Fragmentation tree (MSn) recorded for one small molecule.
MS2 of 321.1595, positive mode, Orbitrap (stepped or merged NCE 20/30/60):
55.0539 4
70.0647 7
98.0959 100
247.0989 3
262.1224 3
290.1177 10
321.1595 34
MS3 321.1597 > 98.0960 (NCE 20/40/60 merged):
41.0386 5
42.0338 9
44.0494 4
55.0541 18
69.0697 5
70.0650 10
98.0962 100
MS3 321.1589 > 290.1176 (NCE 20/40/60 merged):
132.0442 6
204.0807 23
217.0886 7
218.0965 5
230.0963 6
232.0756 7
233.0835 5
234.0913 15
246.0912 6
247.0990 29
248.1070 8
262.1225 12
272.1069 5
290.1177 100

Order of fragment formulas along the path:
C20H21N2O2+ -(C14H9NO2)-> C6H12N+
C20H21N2O2+ -(CH5N)-> C19H16NO2+
Question: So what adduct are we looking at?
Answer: [M+H]+
Question: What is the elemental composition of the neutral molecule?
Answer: C20H20N2O2
Question: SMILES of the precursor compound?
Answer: O=C(CN1CCCCC1)Nc1cccc2c1C(=O)c1ccccc1-2
